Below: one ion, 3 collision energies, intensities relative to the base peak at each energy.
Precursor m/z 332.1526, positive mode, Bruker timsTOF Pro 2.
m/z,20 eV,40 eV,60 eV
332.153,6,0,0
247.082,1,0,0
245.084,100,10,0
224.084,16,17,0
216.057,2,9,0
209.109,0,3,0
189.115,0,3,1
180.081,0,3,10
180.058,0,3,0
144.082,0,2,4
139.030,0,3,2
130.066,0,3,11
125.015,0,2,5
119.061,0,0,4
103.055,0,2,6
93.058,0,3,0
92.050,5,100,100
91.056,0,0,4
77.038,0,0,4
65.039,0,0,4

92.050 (C6H6N+) becomes the base peak at high energy, while 245.084 (C14H14ClN2+) holds that role at low energy.
ADDUCT	[M+H]+
FRAGMENTS	245.084 C14H14ClN2+, 224.084 C12H15ClNO+, 130.066 C9H8N+, 92.050 C6H6N+
FORMULA	C18H22ClN3O
SMILES	Clc1ccccc1C(CNCc1cccnc1)N1CCOCC1
